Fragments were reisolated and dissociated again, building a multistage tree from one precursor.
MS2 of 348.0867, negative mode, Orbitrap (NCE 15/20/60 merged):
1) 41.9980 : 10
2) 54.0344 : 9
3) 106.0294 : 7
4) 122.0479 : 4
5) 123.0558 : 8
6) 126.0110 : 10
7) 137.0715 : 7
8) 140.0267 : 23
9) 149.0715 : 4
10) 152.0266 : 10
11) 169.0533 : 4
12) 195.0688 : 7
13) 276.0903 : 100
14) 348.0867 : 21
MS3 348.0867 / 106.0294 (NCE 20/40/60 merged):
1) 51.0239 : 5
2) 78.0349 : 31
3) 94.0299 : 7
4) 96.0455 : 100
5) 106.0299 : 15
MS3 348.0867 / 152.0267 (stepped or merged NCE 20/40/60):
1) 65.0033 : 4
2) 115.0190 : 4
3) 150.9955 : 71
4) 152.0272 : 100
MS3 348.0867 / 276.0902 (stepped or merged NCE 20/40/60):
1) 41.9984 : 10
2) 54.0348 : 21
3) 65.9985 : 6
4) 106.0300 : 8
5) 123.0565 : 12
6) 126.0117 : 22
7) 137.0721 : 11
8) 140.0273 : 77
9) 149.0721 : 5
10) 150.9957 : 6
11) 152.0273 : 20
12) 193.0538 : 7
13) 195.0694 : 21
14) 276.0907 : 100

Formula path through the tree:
C15H15ClN5O3-, minus C7H8N4O3 gives C8H7ClN-
Question: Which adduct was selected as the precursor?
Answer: [M-H]-
Question: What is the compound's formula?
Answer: C15H16ClN5O3
Question: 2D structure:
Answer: O=C(O)Cn1cc(C(=O)N2CCN(c3cccc(Cl)c3)CC2)nn1
